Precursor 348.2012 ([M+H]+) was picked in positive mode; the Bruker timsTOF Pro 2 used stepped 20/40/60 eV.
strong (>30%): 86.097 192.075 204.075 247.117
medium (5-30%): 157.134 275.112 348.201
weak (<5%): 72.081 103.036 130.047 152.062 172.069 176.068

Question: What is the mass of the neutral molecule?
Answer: 347.1933
Question: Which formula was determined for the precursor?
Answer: C15H25F3N5O+
Question: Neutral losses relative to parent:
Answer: C4H11N (diethylamine) to 275.112
Question: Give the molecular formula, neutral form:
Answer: C15H24F3N5O
Question: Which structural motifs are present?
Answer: amide, secondary amine, trifluoromethyl
Question: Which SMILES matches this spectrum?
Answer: CCN(CC)C(=O)C(C)NCc1nnc2n1CC(C(F)(F)F)CC2
